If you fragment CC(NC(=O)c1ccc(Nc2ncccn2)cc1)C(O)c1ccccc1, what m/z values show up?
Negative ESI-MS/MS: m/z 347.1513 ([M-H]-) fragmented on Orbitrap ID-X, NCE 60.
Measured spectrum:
239.0931, 29 = C13H11N4O-; 196.0873, 25; 195.0673, 10 = C11H7N4-; 172.0510, 18; 170.0717, 38 = C10H8N3-; 169.0639, 100 = C10H7N3-; 41.9981, 7 = CNO-
